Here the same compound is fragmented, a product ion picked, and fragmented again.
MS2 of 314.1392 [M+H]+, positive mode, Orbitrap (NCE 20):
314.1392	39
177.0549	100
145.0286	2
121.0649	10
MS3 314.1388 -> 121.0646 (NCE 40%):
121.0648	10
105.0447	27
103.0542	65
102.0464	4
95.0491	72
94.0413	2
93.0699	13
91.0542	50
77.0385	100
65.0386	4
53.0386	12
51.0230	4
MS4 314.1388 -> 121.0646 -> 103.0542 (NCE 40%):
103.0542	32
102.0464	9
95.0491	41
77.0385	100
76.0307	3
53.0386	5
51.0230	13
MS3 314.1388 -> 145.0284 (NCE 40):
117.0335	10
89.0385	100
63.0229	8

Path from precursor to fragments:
C18H20NO4+ -(C10H11NO3)-> C8H9O+ -(H2O)-> C8H7+
C18H20NO4+ -(C9H15NO2)-> C9H5O2+
Formula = C18H19NO4
Smiles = COc1cc(C=CC(=O)NCCc2ccc(O)cc2)ccc1O
Name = N-trans-Feruloyltyramine
Reported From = Piper nigrum, Tinospora crispa and others
